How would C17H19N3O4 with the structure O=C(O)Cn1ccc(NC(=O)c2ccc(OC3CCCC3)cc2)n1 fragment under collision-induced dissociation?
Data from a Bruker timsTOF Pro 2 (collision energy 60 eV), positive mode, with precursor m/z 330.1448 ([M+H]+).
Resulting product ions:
strong (>30%): 93.0343 [C6H5O+] 121.0294 [C7H5O2+]
medium (5-30%): 65.0392 [C5H5+] 96.0563 [C4H6N3+] 244.0720 [C12H10N3O3+]
weak (<5%): 81.0450 [C4H5N2+] 95.0499 [C6H7O+] 120.0449 [C7H6NO+] 186.0668 [C10H8N3O+]
